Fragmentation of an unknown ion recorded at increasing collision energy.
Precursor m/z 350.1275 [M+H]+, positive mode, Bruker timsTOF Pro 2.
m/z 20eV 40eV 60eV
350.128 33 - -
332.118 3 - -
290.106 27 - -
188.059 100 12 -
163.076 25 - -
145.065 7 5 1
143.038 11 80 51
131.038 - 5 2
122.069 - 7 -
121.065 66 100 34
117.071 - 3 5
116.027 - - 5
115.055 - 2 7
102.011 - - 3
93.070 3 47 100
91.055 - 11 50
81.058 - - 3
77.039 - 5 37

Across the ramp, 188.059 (C7H11ClN3O+) is the base peak at the low end and 93.070 (C7H9+) at the high end.
formula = C17H20ClN3O3
name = 3-[2-(4-chloro-3,5-dimethyl-1H-pyrazol-1-yl)acetamido]-3-(2-methylphenyl)propanoic acid
smiles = Cc1ccccc1C(CC(=O)O)NC(=O)Cn1nc(C)c(Cl)c1C
